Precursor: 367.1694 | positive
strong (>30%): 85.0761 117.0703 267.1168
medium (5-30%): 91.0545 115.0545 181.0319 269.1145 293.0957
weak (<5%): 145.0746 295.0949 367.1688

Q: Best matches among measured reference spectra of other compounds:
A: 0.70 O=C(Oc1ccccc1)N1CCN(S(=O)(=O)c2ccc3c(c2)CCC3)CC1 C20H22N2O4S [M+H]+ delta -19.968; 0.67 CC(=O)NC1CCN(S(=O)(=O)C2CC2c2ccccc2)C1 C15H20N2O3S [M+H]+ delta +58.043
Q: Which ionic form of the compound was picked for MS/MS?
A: [M+H]+
Q: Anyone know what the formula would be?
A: C18H26N2O4S
Q: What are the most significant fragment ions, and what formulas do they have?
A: 293.0957 C14H17N2O3S+; 267.1168 C13H19N2O2S+; 117.0703 C9H9+; 115.0545 C9H7+; 85.0761 C4H9N2+
Q: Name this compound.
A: 2-methylpropyl 4-(2,3-dihydro-1H-indene-5-sulfonyl)piperazine-1-carboxylate
Q: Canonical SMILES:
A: CC(C)COC(=O)N1CCN(S(=O)(=O)c2ccc3c(c2)CCC3)CC1
Q: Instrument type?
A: Bruker timsTOF Pro 2
Q: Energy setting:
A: stepped 20/40/60 eV
Q: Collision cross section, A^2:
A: 187.6
